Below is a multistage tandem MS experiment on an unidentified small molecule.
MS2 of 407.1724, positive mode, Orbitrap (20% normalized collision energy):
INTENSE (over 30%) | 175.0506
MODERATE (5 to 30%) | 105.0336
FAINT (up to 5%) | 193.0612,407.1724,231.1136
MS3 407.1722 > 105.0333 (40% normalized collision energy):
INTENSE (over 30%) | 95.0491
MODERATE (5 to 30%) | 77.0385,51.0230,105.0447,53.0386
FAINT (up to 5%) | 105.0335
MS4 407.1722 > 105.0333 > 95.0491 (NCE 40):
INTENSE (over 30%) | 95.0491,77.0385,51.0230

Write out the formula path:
C22H23N4O4+ -(C15H18N4O3)-> C7H5O+
Selected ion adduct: [M+H]+. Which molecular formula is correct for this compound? C22H22N4O4. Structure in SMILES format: COc1ccnc2[nH]cc(C(=O)C(=O)N3CCN(C(=O)c4ccccc4)CC3C)c12.
